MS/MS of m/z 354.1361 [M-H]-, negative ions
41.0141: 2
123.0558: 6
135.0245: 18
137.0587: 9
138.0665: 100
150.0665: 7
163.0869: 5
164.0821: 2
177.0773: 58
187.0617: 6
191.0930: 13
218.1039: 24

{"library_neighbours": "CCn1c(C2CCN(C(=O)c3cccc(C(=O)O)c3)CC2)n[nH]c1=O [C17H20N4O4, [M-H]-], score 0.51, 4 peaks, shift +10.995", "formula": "C18H18FN5O2", "smiles": "Cc1cc(NC(=O)Cc2ccc(F)cc2)n(-c2nc(=O)c(C)c(C)[nH]2)n1", "instrument": "Orbitrap ID-X", "collision_energy": "NCE 60%"}
